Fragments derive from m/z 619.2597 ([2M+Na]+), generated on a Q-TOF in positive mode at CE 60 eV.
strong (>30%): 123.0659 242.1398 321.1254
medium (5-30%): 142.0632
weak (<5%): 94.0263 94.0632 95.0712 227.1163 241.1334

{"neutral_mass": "298.1351", "formula": "C14H22N2O3S", "smiles": "CCN(CC)C(=O)CN(c1ccccc1C)S(C)(=O)=O"}
